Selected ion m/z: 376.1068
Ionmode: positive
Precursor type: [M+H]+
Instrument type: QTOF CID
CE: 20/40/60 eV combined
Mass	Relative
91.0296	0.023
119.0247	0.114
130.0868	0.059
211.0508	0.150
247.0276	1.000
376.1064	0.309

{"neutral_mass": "375.0986", "formula": "C18H18ClN3O4", "fragments": "247.0276 C12H8ClN2O2+, 211.0508 C12H7N2O2+, 130.0868 C6H12NO2+, 119.0247 C6H3N2O+", "smiles": "O=C(O)C1CCN(C(=O)Nc2ccnc(Oc3ccccc3Cl)c2)CC1"}
